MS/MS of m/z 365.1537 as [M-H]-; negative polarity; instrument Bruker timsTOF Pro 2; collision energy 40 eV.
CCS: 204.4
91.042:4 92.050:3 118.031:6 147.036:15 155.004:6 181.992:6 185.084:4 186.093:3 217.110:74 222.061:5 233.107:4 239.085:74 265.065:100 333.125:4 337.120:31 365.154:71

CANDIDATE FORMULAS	C18H26N2O4S (-1.0 ppm), C11H26N8O2S2 (-2.8 ppm), C14H19F5N6 (+5.0 ppm); 78 CHNOPSFCl formulas within 10 ppm
FORMULA	C18H26N2O4S
SMILES	COC1(CC(=O)Nc2ccc(S(=O)(=O)NC3CCCC3)cc2)CCC1
